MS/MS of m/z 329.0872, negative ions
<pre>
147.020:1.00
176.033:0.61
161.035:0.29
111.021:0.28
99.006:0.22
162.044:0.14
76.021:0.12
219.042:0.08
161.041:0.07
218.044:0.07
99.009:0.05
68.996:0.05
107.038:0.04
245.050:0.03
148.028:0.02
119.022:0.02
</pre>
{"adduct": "[M-H]-", "candidate_formulas": "C13H13F3N4O3 (+1.5 ppm), C17H21Cl2FO (-2.6 ppm), C13H16ClF5N2 (+6.8 ppm), C15H16F2O6 (+9.0 ppm); 76 CHNOPSFCl formulas within 10 ppm", "formula": "C13H13F3N4O3", "fragments": "218.044 C9H7F3NO2-, 176.033 C7H5F3NO-, 162.044 C8H6N2O2-, 161.035 C8H5N2O2-, 147.020 C7H3N2O2-, 99.006 C2H2F3O-, 68.996 CF3-", "groups": "amide, pyridine, trifluoromethyl", "smiles": "Cc1noc(C(C)NC(=O)c2ccc(OCC(F)(F)F)nc2)n1", "name": "N-[1-(3-methyl-1,2,4-oxadiazol-5-yl)ethyl]-6-(2,2,2-trifluoroethoxy)pyridine-3-carboxamide", "instrument": "Bruker timsTOF Pro 2", "collision_energy": "40 eV", "ccs": "179.1"}
